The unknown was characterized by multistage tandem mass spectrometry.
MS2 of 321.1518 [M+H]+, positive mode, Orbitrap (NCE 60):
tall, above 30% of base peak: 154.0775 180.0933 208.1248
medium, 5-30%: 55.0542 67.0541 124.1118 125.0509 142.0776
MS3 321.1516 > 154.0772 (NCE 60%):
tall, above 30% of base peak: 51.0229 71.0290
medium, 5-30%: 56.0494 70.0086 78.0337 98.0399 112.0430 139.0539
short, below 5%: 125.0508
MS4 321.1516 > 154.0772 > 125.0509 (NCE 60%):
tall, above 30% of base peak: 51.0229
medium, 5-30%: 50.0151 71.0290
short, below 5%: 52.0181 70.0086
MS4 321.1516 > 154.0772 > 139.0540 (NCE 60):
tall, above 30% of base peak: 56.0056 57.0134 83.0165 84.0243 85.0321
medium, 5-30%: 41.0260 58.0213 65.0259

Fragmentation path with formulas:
C16H19F2N4O+ -(C9H10FNO)-> C7H9FN3+ -(CH3N)-> C6H6FN2+
C16H19F2N4O+ -(C9H10FNO)-> C7H9FN3+ -(CH3)-> C6H6FN3+
{"formula": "C16H18F2N4O", "smiles": "CCc1ncnc(N2CCC(COc3ccc(F)cn3)C2)c1F"}
